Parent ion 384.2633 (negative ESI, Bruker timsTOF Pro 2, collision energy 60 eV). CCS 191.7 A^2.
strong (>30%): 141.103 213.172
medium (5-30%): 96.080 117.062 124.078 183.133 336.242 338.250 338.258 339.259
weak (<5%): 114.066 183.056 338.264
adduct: [M+HCOO]-
neutral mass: 339.2634
precursor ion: C18H34N5O4-
fragments: 338.258 C17H32N5O2-, 213.172 C10H21N4O-, 141.103 C7H13N2O-, 124.078 C7H10NO-, 96.080 C6H10N-
neutral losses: CH2O2 (formic acid from the adduct) to 338.258
formula: C17H33N5O2
rdbe: 4
groups: amide; primary amine; secondary amine; piperidine
smiles: CC1(C(=O)NCC(CN)NC(=O)C2(C)CCCCN2)CCCCN1
